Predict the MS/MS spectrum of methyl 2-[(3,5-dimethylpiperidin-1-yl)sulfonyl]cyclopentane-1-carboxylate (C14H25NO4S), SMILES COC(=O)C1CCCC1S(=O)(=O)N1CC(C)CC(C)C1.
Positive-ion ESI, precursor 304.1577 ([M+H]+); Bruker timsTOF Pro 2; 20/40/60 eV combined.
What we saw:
65.0391:8[C5H5+] 67.0547:62[C5H7+] 95.0495:100[C6H7O+] 98.0970:24[C6H12N+] 112.1125:27[C7H14N+] 113.1199:19[C7H15N+] 114.1282:58[C7H16N+] 127.0759:44[C7H11O2+] 160.0797:64[C7H14NOS+] 178.0904:17[C7H16NO2S+] 208.1699:20 304.1581:26[C14H26NO4S+]
